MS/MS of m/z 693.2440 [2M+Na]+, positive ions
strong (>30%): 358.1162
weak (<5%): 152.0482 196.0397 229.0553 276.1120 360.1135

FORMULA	C19H17N3O3
PRECURSOR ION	C38H34N6NaO6+
SMILES	COc1ccc(NC(C)=O)c(NC(=O)c2nccc3ccccc23)c1
INSTRUMENT	Bruker timsTOF Pro 2
COLLISION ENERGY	60 eV
CCS	248.6
